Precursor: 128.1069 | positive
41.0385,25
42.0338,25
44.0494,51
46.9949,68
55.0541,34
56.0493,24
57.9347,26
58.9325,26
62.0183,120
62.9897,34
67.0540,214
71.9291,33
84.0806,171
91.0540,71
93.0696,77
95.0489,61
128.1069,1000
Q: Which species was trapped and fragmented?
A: [M+H]+
Q: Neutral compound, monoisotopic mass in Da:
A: 127.0997
Q: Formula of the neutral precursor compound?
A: C7H13NO
Q: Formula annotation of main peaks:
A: 93.0696 C7H9+; 84.0806 C5H10N+; 67.0540 C5H7+
Q: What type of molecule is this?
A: Tropane alkaloids
Q: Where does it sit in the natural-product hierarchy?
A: Alkaloids > Ornithine alkaloids > Tropane alkaloids
Q: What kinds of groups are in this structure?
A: alcohol, secondary amine, piperidine, pyrrolidine
Q: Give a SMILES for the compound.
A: OC1CC2CCC(C1)N2
Q: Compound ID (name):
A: Nortropine
Q: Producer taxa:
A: Morus alba, Forsythia koreana
Q: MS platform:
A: Orbitrap ID-X
Q: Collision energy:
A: merged NCE 20/60
